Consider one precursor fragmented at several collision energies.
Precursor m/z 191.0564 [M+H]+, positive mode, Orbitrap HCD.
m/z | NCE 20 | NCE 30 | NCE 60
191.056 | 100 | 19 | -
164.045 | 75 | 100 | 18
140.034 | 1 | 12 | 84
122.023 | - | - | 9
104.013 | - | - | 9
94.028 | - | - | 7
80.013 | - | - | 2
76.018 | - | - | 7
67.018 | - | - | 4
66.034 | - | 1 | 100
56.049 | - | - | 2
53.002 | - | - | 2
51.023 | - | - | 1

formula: C8H6N4O2
smiles: O=C(O)c1ccnc(-n2cncn2)c1
